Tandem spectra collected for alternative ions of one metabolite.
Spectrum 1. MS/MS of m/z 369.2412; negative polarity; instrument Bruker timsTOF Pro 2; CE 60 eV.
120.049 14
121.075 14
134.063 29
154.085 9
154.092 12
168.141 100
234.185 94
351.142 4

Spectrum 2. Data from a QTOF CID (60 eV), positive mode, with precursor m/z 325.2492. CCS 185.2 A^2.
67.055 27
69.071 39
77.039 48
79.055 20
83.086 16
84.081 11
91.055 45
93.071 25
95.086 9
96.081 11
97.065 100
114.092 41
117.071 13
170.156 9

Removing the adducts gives 324.2430 from 369.2412 as [M+HCOO]-, 324.2419 from 325.2492 as [M+H]+.
Formula: C18H32N2O3
Fragments: from the [M+H]+ precursor, 114.092 C6H12NO+; 97.065 C6H9O+; 91.055 C7H7+; 77.039 C6H5+; 69.071 C5H9+
Smiles: CC1(C)CCCC(CC(=O)NC(CC(N)=O)C2CCOCC2)C1
